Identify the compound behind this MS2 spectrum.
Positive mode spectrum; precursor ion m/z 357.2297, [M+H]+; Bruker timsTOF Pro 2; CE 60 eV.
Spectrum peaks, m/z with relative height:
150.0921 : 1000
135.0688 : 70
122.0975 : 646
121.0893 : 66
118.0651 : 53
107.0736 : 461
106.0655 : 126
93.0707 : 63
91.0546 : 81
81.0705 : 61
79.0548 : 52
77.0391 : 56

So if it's [M+H]+, the molecule itself is 357.2297 - 1.0073 = 356.2224 Da.
Only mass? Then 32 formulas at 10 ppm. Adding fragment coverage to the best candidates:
C13H28N10S +1.4 ppm, 100%
C20H28N4O2 +3.4 ppm, 100%
C15H29ClN8 +5.8 ppm, 100%
C15H26F2N8 -6.8 ppm, 100%
Both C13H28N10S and C20H28N4O2 rationalize the MS/MS pattern to the same extent, and the correct formula is C20H28N4O2 (+3.4 ppm, RDBE 9).
Fragment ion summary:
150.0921 C9H12NO+, loss of C11H17N3O
122.0975 C8H12N+, loss of C12H17N3O2
121.0893 C8H11N+, loss of C12H18N3O2
118.0651 C8H8N+, loss of C12H21N3O2
107.0736 C7H9N+, loss of C13H20N3O2
106.0655 C7H8N+, loss of C13H21N3O2
93.0707 C7H9+, loss of C13H20N4O2
91.0546 C7H7+, loss of C13H22N4O2
81.0705 C6H9+, loss of C14H20N4O2
These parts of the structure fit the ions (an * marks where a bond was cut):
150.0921 *Cc1c(C)cc(OC)nc1C
122.0975 *CN1CC2CCCC2(*)C1
118.0651 *Cc1c(C)cc(*)nc1C
106.0655 *c1cc(C)c(*)c(C)n1
Structure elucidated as CCc1nnc(C23CCCC2CN(Cc2c(C)cc(OC)nc2C)C3)o1; its formula is C20H28N4O2.
